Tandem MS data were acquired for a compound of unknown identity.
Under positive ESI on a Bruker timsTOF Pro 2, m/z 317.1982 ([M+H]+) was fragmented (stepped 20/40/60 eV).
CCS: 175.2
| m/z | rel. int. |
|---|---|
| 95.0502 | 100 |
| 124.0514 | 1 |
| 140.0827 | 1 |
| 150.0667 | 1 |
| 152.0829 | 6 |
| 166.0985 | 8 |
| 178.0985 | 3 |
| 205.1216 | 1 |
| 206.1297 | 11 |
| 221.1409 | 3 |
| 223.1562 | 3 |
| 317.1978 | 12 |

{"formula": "C17H24N4O2", "smiles": "C1CN(c2nccn(CC)c2=O)CCC1NCc1occc1C"}
